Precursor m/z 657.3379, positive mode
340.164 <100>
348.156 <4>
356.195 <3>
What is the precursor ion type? [2M+Na]+. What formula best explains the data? C17H23N3O3. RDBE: 8. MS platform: Bruker timsTOF Pro 2. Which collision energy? 20 eV. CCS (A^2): 256.9.
